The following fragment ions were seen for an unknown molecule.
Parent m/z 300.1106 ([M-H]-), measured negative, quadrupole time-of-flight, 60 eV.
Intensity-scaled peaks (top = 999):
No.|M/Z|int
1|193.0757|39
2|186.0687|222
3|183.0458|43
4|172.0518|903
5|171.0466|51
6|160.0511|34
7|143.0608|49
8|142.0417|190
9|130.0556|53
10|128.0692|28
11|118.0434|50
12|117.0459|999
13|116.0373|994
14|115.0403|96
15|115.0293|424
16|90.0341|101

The [M-H]- assignment implies a neutral mass of 300.1106 + 1.0073 = 301.1179 Da.
Neutral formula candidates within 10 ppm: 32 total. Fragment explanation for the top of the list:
C14H15N5O3 +1.3 ppm, 100%
C12H12FN9 -7.0 ppm, 89%
C12H14F3N5O +9.4 ppm, 96%
Taking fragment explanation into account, C14H15N5O3 ranks highest (+1.3 ppm; RDBE 10).
Taking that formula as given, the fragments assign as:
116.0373 C4H6NO3-, loss of C10H8N4
90.0341 C6H4N-, loss of C8H10N4O3
Annotation: O=C(O)C1CCCN(C(=O)c2ccc(-n3cnnn3)cc2)C1, C14H15N5O3
